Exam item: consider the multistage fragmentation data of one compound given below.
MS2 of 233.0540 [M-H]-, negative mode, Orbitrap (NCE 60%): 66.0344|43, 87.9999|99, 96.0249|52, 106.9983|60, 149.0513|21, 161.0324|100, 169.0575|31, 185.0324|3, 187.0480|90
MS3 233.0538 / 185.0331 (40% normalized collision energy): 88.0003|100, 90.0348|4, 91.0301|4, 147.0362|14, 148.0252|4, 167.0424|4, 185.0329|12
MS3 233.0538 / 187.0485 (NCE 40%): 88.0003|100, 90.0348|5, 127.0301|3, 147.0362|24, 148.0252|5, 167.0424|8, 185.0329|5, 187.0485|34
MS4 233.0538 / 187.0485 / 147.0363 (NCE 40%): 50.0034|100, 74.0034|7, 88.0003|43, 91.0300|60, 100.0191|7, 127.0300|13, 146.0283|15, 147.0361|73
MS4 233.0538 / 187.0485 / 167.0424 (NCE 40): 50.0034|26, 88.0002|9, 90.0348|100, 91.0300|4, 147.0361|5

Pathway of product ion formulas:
C9H8F3N2O2-, minus CH4O2 gives C8H4F3N2-
C9H8F3N2O2-, minus CH2O2 gives C8H6F3N2-, minus F2H2 gives C8H4FN2-
C9H8F3N2O2-, minus CH2O2 gives C8H6F3N2-, minus FH gives C8H5F2N2-
Assigned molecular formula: C9H9F3N2O2
Compound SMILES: O=C(O)c1c(C(F)(F)F)nc2n1CCCC2
